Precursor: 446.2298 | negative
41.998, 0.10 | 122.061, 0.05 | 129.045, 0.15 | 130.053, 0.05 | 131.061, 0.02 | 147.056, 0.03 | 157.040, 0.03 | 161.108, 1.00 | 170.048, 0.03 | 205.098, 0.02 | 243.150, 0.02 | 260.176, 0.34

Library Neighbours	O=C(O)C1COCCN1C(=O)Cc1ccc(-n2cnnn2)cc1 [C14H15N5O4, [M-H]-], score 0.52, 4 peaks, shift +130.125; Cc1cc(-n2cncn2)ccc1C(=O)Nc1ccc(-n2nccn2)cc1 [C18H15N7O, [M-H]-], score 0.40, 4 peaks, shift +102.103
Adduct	[M-H]-
Neutral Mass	447.2383
Candidate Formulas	C24H29N7O2 (-2.7 ppm), C21H38NO7P (-3.4 ppm), C18H34ClF4N5O (-3.9 ppm); 56 CHNOPSFCl formulas within 5 ppm
Formula	C24H29N7O2
Diagnostic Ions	41.998 = cyanate
Smiles	CCCC(NC(=O)Cc1ccc(-n2cnnn2)cc1)C(=O)Nc1cccc(N2CCCC2)c1
Instrument	Orbitrap ID-X
Collision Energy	60% (normalized)
